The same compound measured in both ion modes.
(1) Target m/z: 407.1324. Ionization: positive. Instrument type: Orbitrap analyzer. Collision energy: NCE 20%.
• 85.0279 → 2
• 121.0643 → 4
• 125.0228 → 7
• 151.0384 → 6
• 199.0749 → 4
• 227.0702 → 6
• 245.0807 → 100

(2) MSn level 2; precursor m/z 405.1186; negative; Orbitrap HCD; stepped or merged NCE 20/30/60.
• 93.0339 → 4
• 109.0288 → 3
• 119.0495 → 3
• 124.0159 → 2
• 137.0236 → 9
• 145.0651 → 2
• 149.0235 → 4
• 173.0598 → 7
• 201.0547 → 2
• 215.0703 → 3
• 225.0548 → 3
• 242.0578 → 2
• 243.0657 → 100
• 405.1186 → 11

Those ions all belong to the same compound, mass 406.1251 from 407.1324 as [M+H]+, 406.1259 from 405.1186 as [M-H]-.
Determine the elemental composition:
C20H22O9
Which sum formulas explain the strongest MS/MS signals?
from the [M-H]- precursor, 243.0657 C14H11O4-, 225.0548 C14H9O3-, 149.0235 C8H5O3-, 137.0236 C7H5O3-, 93.0339 C6H5O-
Structure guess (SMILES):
C(O)C1OC(Oc2c(O)cc(O)cc2C=Cc2ccc(O)cc2)C(O)C(O)C1O
